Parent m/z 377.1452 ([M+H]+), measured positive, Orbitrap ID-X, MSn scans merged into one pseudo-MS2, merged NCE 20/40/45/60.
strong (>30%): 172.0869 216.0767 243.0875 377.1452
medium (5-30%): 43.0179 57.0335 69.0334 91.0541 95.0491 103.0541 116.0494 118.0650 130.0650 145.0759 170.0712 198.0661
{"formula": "C17H20N4O6", "fragments": "243.0875 C12H11N4O2+; 69.0334 C4H5O+; 57.0335 C3H5O+; 43.0179 C2H3O+", "np_class": "Alkaloids; Pseudoalkaloids", "smiles": "Cc1cc2nc3c(=O)[nH]c(=O)nc-3n(CC(O)C(O)C(O)CO)c2cc1C", "name": "riboflavin", "reported_from": "Eremothecium gossypii, Homo sapiens, Formica polyctena, Escherichia coli and 3 more"}
